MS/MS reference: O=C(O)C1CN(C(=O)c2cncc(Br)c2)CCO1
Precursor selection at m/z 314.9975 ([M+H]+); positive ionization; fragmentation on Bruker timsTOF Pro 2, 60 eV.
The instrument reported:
[212.965, 3]; [185.956, 17] "C6H5BrNO+"; [183.940, 11] "C6H3BrNO+"; [182.957, 3] "C6H4BrN2+"; [157.961, 27] "C5H5BrN+"; [155.945, 100] "C5H3BrN+"; [133.961, 3]; [130.949, 14]; [128.934, 5]; [105.929, 4]; [86.061, 3] "C4H8NO+"; [79.043, 14] "C5H5N+"; [78.035, 6] "C5H4N+"; [77.027, 2] "C5H3N+"; [76.019, 12] "C5H2N+"; [75.011, 3] "C5HN+"
CCS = 225.1
